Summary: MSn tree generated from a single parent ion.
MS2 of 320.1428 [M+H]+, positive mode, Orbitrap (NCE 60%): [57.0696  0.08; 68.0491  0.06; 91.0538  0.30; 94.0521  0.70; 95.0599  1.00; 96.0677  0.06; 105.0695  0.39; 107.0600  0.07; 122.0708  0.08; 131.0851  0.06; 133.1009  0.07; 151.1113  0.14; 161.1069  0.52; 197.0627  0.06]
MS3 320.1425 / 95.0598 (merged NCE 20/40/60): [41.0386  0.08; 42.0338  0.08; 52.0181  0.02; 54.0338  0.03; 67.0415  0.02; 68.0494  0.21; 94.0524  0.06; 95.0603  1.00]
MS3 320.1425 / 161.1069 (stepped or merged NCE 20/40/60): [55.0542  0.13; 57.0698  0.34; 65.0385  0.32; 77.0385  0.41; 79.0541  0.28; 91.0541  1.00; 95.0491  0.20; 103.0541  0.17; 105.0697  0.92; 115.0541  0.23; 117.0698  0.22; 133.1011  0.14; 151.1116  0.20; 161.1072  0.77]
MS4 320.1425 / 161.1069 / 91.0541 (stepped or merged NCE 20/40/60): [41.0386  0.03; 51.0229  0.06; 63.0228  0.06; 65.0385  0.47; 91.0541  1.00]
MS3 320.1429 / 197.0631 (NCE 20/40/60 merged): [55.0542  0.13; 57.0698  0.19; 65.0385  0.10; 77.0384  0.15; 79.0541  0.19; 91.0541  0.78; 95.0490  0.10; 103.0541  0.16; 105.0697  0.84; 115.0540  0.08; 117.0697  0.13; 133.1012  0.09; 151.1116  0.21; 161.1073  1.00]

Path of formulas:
C16H22N3O2S+, minus C11H15NO2S gives C5H7N2+
C16H22N3O2S+, minus C6H9N3 gives C10H13O2S+
1. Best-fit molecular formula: C16H21N3O2S
2. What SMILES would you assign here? CC(C)(C)c1ccc(S(=O)(=O)N2CCc3nc[nH]c3C2)cc1
